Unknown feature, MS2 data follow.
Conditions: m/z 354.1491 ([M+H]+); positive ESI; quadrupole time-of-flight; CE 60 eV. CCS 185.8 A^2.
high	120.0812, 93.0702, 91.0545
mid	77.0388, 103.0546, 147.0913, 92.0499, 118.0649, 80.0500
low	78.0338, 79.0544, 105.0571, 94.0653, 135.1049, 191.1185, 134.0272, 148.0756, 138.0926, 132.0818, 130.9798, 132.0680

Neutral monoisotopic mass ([M+H]+): 354.1491 - 1.0073 = 353.1418 Da
Candidates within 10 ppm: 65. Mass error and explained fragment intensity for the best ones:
C11H18F3N7O3 -1.4 ppm, 100%
C14H17F2N7O2 +1.8 ppm, 100%
C16H23N3O4S +2.5 ppm, 100%
Both C16H23N3O4S and C11H18F3N7O3 annotate the same product ions, yet the formula is C16H23N3O4S (+2.5 ppm, RDBE 7).
Working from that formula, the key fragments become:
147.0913 C9H11N2+, loss of C7H13NO4S
120.0812 C8H10N+, loss of C8H14N2O4S
118.0649 C8H8N+, loss of C8H16N2O4S
103.0546 C8H7+, loss of C8H17N3O4S
91.0545 C7H7+, loss of C9H17N3O4S
Note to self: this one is C1CN(C(=O)c2ccc(C(C)C)cn2)C(CC(=O)NC)CS1(=O)=O, C16H23N3O4S.
